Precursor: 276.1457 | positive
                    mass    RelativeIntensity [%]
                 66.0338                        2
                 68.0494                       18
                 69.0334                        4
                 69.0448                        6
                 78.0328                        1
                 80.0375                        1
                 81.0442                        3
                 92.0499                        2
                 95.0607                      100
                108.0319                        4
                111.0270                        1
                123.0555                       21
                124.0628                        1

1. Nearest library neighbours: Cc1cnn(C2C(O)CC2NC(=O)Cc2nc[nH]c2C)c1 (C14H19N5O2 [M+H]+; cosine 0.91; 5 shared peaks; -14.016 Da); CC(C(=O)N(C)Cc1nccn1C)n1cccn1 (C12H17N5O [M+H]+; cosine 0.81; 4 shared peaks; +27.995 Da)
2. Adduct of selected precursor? [M+H]+
3. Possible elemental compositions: C13H17N5O2 (+0.7 ppm), C10H18FN5O3 (-3.4 ppm), C12H22ClN3O2 (-5.9 ppm), C7H19F2N5O4 (-7.6 ppm); 12 CHNOPSFCl formulas within 10 ppm
4. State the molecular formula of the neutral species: C13H17N5O2
5. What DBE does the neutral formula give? 8
6. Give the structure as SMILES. C1(NC(=O)Cc2ccnn2C)CC(O)C1n1cccn1
7. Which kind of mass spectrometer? Bruker timsTOF Pro 2
8. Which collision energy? 60 eV
9. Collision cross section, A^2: 161.5
